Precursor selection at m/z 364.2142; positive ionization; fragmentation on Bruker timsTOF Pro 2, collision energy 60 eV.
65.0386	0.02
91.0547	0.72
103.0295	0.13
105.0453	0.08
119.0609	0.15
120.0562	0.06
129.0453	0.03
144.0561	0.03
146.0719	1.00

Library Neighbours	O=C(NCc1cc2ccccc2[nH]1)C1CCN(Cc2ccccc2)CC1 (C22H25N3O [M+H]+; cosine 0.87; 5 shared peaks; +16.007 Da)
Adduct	[M+H]+
Formula	C21H25N5O
Smiles	CN(CC(=O)NC1CCN(Cc2ccccc2)CC1)c1ccc(C#N)cn1
